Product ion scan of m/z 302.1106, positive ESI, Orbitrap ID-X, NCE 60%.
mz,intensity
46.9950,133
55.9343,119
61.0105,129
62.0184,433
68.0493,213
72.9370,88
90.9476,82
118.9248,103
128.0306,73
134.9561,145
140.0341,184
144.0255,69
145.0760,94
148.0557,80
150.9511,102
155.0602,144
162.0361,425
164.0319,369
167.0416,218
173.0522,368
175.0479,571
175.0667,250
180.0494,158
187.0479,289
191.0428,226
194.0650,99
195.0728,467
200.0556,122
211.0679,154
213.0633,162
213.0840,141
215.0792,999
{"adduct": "[M+H]+", "formula": "C13H14F3N3O2", "groups": "carbamate, pyridine, pyrrolidine, trifluoromethyl", "smiles": "c1ccc(C(F)(F)F)nc1N1CCC(N2CCOC2=O)C1"}
